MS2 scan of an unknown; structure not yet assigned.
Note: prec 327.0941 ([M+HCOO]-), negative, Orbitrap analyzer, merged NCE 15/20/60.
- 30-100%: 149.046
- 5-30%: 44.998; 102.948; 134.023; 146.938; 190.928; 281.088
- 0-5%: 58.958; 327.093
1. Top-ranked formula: C11H14N4O5
2. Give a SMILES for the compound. C1(O)C(CO)OC(n2cnc3c(=O)n(C)cnc32)C1O
3. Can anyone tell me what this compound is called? 1-Methylinosine
